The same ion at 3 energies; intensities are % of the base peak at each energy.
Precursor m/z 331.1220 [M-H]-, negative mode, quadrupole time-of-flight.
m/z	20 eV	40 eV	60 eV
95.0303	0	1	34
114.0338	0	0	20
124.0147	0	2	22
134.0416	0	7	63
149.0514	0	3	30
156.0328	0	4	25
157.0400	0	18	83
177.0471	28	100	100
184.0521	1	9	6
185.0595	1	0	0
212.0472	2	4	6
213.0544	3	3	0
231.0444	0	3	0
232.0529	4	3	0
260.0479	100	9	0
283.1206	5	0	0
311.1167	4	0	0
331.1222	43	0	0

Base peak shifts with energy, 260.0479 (C12H7FN3O3-) first, then 177.0471 (C9H6FN2O-) at the top of the ramp.
Question: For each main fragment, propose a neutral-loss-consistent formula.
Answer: 260.0479 C12H7FN3O3-; 177.0471 C9H6FN2O-; 157.0400 C9H5N2O-; 156.0328 C9H4N2O-; 149.0514 C8H6FN2-; 134.0416 C8H5FN-; 114.0338 C8H4N-; 95.0303 C6H4F-
Question: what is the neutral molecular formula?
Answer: C16H17FN4O3
Question: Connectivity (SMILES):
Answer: O=C(CNC(=O)N1CCCC1)Nc1nc(-c2ccccc2F)co1
